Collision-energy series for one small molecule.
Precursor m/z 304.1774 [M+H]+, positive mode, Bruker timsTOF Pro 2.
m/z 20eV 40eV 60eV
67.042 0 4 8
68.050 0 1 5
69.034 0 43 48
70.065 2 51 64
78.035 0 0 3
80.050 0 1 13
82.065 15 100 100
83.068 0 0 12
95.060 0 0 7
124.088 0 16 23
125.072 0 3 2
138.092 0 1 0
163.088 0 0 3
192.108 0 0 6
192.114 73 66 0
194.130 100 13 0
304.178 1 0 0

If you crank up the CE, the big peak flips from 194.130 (C10H16N3O+) to 82.065 (C5H8N+).
Can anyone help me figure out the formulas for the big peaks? 194.130 C10H16N3O+; 192.114 C10H14N3O+; 124.088 C6H10N3+; 82.065 C5H8N+; 80.050 C5H6N+; 70.065 C4H8N+
Molecular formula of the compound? C15H21N5O2
Identify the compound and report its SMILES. C1CCN(Cc2nnc(C(C)C)o2)C1c1noc(C2CC2)n1
